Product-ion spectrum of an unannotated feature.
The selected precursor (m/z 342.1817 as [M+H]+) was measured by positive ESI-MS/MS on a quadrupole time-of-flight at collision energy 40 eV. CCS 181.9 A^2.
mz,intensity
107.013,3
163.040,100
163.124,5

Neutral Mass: 341.1739
Formula: C19H23N3O3
Rdbe: 10
Smiles: Cc1nn(C)c(C)c1C1CCCN1C(=O)c1cccc2c1OCCO2
